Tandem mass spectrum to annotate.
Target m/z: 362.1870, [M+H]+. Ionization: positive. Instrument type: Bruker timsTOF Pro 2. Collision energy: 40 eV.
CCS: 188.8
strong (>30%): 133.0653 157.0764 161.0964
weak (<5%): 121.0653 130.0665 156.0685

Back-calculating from [M+H]+, 362.1870 - 1.0073 yields a neutral mass of 361.1797 Da.
Tolerance 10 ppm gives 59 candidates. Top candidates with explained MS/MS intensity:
C15H23N9S 0.0 ppm, 100%
C22H23N3O2 +1.9 ppm, 100%
C17H24ClN7 +4.3 ppm, 100%
Peak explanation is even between C22H23N3O2 and C15H23N9S. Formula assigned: C22H23N3O2 (+1.9 ppm, RDBE 13).
MS2 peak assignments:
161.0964 C11H13O+, loss of C11H11N3O
157.0764 C10H9N2+, loss of C12H15NO2
133.0653 C9H9O+, loss of C13H15N3O
130.0665 C9H8N+, loss of C13H16N2O2
Portions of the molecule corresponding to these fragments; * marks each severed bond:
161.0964 *C1(c2ccc(OC)cc2)CCC1
157.0764 *Cc1nccn1-c1ccccc1
Solution: 1-(4-methoxyphenyl)-N-[(1-phenyl-1H-imidazol-2-yl)methyl]cyclobutane-1-carboxamide (C22H23N3O2), SMILES c1cccc(-n2ccnc2CNC(=O)C2(c3ccc(OC)cc3)CCC2)c1.
